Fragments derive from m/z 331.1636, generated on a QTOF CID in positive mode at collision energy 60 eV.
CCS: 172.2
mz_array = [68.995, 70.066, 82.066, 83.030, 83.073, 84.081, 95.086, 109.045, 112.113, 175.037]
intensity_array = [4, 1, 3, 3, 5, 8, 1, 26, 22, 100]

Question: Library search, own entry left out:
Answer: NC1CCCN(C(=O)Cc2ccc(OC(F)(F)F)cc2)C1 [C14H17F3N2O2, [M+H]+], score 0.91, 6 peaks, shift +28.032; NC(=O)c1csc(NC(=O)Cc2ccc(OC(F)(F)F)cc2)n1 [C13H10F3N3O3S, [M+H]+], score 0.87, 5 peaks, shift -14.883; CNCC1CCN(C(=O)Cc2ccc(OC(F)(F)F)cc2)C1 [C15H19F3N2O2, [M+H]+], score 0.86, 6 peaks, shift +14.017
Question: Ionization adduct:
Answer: [M+H]+
Question: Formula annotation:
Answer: C16H21F3N2O2
Question: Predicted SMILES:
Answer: CC(N)C1CCCN(C(=O)Cc2ccc(OC(F)(F)F)cc2)C1
